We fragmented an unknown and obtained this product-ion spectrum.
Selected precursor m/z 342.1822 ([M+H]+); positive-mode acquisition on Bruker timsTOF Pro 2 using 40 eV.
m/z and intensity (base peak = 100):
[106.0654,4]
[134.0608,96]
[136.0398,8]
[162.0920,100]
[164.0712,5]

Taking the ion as [M+H]+, the neutral mass is 342.1822 - 1.0073 = 341.1749 Da.
Of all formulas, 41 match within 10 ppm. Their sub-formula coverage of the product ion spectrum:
C16H24FN3O4 -0.5 ppm, 100%
C17H28NO4P -2.0 ppm, 100%
C19H23N3O3 +2.9 ppm, 100%
Equal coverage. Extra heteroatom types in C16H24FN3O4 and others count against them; C19H23N3O3 stands (+2.9 ppm, RDBE 10).
Diagnostic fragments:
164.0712 C9H10NO2+, loss of C10H14N2O
162.0920 C10H12NO+, loss of C9H12N2O2
136.0398 C7H6NO2+, loss of C12H18N2O
134.0608 C8H8NO+, loss of C11H16N2O2
106.0654 C7H8N+, loss of C12H16N2O3
Explained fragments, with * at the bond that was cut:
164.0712 *C(=O)c1ccc(C)nc1OCC
162.0920 *C1CCCOC1c1ccncc1
136.0398 *Oc1nc(C)ccc1C(*)=O
134.0608 *c1ccc(C)nc1OCC
Hence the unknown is CCOc1nc(C)ccc1C(=O)NC1CCCOC1c1ccncc1, corresponding to C19H23N3O3.
